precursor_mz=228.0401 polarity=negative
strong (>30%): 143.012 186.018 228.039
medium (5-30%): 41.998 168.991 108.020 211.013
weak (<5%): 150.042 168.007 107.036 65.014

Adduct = [M-H]-
Candidate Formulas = C11H10ClF2N (+1.7 ppm), C6H8ClN7O (-2.2 ppm), C9H6F3N3O (+4.7 ppm); 8 CHNOPSFCl formulas within 5 ppm
Formula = C6H8ClN7O
Fragments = 211.013 C6H4ClN6O-, 168.991 C5H2ClN4O-, 143.012 C4H4ClN4-, 41.998 CNO-
Smiles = Nc1nc(N)c(C(=O)N=C(N)N)nc1Cl
Name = Amiloride
Instrument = Orbitrap ID-X
Collision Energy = NCE 20
